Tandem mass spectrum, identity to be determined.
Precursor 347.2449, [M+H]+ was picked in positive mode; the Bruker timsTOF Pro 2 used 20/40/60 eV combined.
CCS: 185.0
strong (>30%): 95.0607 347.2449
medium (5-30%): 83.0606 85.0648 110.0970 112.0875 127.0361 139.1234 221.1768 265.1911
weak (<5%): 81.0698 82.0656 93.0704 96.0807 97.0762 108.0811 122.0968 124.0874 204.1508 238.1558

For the [M+H]+ case the neutral comes to 347.2449 - 1.0073 = 346.2376 Da.
18 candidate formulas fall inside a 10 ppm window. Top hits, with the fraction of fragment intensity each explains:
C19H30N4O2 +2.2 ppm, 96%
C12H27FN10O +6.6 ppm, 93%
C14H28F2N8 -8.3 ppm, 90%
C17H29F3N4 +9.2 ppm, 90%
Parsimony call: C19H30N4O2 (+2.2 ppm, RDBE 7) beats C12H27FN10O, which covers the fragments equally but needs more heteroatom kinds.
Subformula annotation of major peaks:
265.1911 C15H25N2O2+, loss of C4H6N2
221.1768 C12H21N4+, loss of C7H10O2
139.1234 C8H15N2+, loss of C11H16N2O2
122.0968 C8H12N+, loss of C11H19N3O2
112.0875 C5H10N3+, loss of C14H21NO2
110.0970 C7H12N+, loss of C12H19N3O2
95.0607 C5H7N2+, loss of C14H24N2O2
85.0648 C5H9O+, loss of C14H22N4O
83.0606 C4H7N2+, loss of C15H24N2O2
Assign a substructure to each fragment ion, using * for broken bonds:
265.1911 *CN(C(=O)CC1CCCCO1)C1CC12CCNCC2
221.1768 *N(Cc1nccn1C)C1CC12CCNCC2
139.1234 *CN(*)C1CC12CCNCC2
112.0875 *N(*)Cc1nccn1C
Structure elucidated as Cn1ccnc1CN(C(=O)CC1CCCCO1)C1CC12CCNCC2; its formula is C19H30N4O2.
